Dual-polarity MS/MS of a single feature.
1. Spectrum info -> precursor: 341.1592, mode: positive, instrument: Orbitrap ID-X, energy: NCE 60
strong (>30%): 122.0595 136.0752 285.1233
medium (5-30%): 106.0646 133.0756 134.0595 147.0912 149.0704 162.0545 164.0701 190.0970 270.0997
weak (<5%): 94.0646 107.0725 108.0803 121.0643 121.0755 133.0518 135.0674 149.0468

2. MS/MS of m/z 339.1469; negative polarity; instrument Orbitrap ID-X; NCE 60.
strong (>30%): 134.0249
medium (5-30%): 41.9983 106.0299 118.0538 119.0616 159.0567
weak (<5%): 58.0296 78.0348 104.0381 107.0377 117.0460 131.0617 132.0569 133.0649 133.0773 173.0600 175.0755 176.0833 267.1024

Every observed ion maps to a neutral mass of 340.1519 from 341.1592 as [M+H]+, 340.1542 from 339.1469 as [M-H]-.
What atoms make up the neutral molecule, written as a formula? C18H20N4O3. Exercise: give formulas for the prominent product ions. from the [M+H]+ precursor, 162.0545 C9H8NO2+; 149.0704 C8H9N2O+; 136.0752 C8H10NO+; 134.0595 C8H8NO+; 122.0595 C7H8NO+. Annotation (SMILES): c1c(-c2nnc(C)o2)c(C)n(CC(=O)Nc2ccc(OC)cc2)c1C.
